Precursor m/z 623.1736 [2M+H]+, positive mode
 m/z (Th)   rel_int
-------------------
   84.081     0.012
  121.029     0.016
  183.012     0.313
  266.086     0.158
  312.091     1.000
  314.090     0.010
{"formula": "C14H17NO5S", "fragments": "312.091 C14H18NO5S+, 266.086 C13H16NO3S+, 183.012 C8H7O3S+", "name": "1-(4-methanesulfonylbenzoyl)-3-methylpyrrolidine-3-carboxylic acid", "smiles": "CC1(C(=O)O)CCN(C(=O)c2ccc(S(C)(=O)=O)cc2)C1", "instrument": "Bruker timsTOF Pro 2", "collision_energy": "20/40/60 eV combined", "ccs": "230.6"}
